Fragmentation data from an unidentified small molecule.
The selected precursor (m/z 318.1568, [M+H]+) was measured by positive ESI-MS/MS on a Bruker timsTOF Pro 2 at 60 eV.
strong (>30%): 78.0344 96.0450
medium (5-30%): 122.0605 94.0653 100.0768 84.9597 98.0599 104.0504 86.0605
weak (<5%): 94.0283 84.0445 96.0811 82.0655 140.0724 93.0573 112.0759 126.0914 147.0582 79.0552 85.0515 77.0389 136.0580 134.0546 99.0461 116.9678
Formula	C15H19N5O3
Smiles	CC(Oc1cccnc1)C(=O)N1CCOC(Cn2ccnn2)C1
Name	2-(pyridin-3-yloxy)-1-{2-[(1H-1,2,3-triazol-1-yl)methyl]morpholin-4-yl}propan-1-one
